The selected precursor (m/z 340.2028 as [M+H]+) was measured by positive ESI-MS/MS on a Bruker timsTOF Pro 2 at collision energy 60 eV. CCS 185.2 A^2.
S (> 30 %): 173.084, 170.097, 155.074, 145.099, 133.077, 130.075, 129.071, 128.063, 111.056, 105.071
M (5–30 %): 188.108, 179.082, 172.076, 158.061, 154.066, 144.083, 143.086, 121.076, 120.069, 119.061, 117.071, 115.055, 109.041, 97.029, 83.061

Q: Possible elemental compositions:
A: C20H25N3O2 (+2.5 ppm), C10H26FN9OS (-2.9 ppm), C15H26ClN7 (+5.0 ppm); 29 CHNOPSFCl formulas within 10 ppm
Q: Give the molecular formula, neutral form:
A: C20H25N3O2
Q: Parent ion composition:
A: C20H26N3O2+
Q: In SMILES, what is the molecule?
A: C(=O)(C1CCOC1c1nccn1C)N1CCc2c(C)cc(C)cc2C1
